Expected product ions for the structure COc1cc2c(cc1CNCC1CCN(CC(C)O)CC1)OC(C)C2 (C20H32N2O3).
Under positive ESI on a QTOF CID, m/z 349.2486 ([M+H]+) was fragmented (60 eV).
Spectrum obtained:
strong (>30%): 91.055 119.050 147.081 156.139
medium (5-30%): 77.039 93.071 98.097 103.055 104.062 107.050 117.070 119.086 121.065 128.063 132.057 177.091
CCS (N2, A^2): 181.4
